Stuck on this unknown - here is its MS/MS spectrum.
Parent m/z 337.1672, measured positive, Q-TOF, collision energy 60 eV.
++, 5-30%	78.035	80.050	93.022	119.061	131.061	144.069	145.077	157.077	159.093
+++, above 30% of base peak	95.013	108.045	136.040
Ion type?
[M+H]+
Deduce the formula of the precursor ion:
C19H21N4O2+
Which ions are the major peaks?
145.077 C9H9N2+; 136.040 C7H6NO2+; 131.061 C8H7N2+; 119.061 C7H7N2+; 108.045 C6H6NO+
Name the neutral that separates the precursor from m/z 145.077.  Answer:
C10H12N2O2
Formula:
C19H20N4O2
In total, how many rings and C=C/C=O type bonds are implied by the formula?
12
Moieties:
amide; methoxy; pyridine; piperidine
Structure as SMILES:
COc1ccc(C(=O)N2CCC(c3c[nH]c4ncccc34)CC2)cn1
